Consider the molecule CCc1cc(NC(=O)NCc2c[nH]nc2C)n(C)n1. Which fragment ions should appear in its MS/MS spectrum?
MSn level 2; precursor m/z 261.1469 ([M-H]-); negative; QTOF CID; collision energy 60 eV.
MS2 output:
80.051	2
94.041	17
95.061	5
107.049	4
109.065	100
122.071	6
124.087	10
CCS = 180.3
